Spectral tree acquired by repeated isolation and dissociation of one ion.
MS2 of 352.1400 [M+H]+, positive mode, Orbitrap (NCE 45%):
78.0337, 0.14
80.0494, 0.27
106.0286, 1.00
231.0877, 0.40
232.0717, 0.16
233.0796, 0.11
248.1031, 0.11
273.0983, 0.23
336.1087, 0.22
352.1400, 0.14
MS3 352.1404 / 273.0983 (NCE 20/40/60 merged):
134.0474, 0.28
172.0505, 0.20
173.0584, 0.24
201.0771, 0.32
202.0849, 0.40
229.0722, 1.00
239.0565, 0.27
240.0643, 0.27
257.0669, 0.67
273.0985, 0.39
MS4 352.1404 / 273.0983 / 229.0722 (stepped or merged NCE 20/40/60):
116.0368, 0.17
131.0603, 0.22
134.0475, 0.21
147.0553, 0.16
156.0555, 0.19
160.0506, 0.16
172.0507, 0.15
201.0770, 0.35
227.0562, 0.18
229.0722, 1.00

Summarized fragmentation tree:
C18H18N5O3+, minus C5H5N gives C13H13N4O3+, minus C2H4O gives C11H9N4O2+
Give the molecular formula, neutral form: C18H17N5O3. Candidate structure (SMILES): COc1ccc2c3n(c(=NC(=O)c4cccnc4)nc2c1OC)CCN3. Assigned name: PIK-90.
